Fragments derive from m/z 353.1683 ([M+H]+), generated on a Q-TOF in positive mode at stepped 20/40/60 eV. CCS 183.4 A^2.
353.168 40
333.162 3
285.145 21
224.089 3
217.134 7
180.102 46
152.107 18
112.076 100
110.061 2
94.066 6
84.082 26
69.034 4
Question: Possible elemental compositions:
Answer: C18H22F2N2O3 (+3.3 ppm), C16H22ClFN6 (+9.0 ppm), C24H20N2O (+9.8 ppm); 56 CHNOPSFCl formulas within 10 ppm
Question: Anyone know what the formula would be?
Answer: C18H22F2N2O3
Question: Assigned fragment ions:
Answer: 180.102 C10H14NO2+; 152.107 C9H14NO+; 112.076 C6H10NO+; 84.082 C5H10N+; 69.034 C4H5O+
Question: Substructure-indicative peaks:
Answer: 84.082 = tetrahydropyridinium (piperidine type)
Question: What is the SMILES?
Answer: Cc1ccc(NC(=O)C2CCN(C(=O)C3CC3)CC2)cc1OC(F)F
Question: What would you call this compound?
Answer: 1-cyclopropanecarbonyl-N-[3-(difluoromethoxy)-4-methylphenyl]piperidine-4-carboxamide
